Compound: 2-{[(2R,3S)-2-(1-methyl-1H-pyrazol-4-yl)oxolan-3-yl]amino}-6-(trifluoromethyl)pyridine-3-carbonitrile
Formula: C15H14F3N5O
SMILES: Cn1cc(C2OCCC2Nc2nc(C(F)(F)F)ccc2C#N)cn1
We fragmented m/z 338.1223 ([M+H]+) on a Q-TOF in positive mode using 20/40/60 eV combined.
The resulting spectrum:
+++ [above 30% of base peak] at m/z 180.0378, 200.0438 [C8H5F3N3+], 256.0698 [C11H9F3N3O+], 338.1228 [C15H15F3N5O+].
++ [5-30%] at m/z 95.0610, 133.0766, 151.0872 [C8H11N2O+], 153.0267, 226.0595 [C10H7F3N3+], 228.0386 [C9H5F3N3O+], 238.0592 [C11H7F3N3+], 320.1123 [C15H13F3N5+].
